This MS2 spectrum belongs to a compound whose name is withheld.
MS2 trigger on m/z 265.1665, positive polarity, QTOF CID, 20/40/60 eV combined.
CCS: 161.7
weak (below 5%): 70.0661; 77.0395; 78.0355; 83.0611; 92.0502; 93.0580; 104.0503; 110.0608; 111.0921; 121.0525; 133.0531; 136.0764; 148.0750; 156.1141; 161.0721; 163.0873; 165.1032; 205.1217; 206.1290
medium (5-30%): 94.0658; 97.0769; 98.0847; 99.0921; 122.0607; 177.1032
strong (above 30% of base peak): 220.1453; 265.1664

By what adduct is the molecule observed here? [M+H]+. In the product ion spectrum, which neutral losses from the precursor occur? CH3NO (formamide (or NH3 + CO)) to 220.1453. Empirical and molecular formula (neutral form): C13H20N4O2. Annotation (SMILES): COc1cc(CN2CCN(CC(N)=O)CC2)ccn1. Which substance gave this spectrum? 2-{4-[(2-methoxypyridin-4-yl)methyl]piperazin-1-yl}acetamide.
